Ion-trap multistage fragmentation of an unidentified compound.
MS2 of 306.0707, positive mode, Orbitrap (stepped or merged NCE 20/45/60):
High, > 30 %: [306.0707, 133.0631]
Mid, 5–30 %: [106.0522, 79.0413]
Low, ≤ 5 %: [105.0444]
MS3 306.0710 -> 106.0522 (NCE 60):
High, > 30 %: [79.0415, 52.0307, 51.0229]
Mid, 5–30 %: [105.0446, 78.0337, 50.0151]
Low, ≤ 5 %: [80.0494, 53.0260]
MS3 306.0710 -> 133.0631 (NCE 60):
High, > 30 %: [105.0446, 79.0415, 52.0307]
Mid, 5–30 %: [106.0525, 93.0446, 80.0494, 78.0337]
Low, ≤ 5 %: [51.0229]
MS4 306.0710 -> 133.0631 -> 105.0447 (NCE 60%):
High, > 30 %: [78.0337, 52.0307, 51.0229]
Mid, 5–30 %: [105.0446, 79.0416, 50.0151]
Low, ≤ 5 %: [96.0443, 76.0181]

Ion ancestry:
C14H13FN3O2S+ -(C7H6FO2S)-> C7H7N3+ -(CH2N)-> C6H5N2+
Which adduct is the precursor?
[M+H]+
What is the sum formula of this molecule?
C14H12FN3O2S
Which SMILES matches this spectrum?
c1cnn2ccc(NS(=O)(=O)c3ccc(F)cc3C)cc12
